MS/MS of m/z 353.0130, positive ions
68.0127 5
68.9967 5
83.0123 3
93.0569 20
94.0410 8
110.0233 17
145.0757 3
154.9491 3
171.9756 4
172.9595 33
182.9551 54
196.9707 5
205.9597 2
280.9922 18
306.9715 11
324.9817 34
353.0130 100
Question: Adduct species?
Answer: [M+H]+
Question: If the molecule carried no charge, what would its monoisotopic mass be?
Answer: 352.0059
Question: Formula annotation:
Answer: C14H13BrN2O4
Question: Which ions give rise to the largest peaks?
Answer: 324.9817 C12H10BrN2O4+; 280.9922 C11H10BrN2O2+; 110.0233 C5H4NO2+
Question: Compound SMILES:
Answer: CCOC(=O)c1nn(-c2cccc(Br)c2)c(=O)cc1OC
Question: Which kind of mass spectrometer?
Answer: Orbitrap ID-X
Question: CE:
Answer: merged NCE 20/30/60
